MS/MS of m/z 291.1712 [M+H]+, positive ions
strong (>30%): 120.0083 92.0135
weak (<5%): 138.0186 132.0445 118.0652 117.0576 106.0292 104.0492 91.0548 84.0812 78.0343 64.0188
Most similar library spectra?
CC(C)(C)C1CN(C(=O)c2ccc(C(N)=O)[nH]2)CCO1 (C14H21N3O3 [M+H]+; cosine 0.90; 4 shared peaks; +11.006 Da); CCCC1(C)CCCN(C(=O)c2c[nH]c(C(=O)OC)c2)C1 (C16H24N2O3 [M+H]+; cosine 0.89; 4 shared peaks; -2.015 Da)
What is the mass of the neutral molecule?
290.1630
Molecular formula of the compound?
C16H22N2O3
Identify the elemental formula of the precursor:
C16H23N2O3+
Fragment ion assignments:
120.0083 C6H2NO2+; 92.0135 C5H2NO+; 64.0188 C4H2N+
What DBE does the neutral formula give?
7
Enter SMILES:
COC(=O)c1ccc(C(=O)N(CCC2CC2)CC2CC2)[nH]1
Instrument:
Bruker timsTOF Pro 2
Energy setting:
60 eV
CCS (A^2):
249.5
